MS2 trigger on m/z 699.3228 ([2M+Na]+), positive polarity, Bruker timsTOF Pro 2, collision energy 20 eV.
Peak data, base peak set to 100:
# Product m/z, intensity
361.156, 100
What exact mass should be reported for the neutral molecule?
338.1664
What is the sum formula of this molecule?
C17H26N2O3S
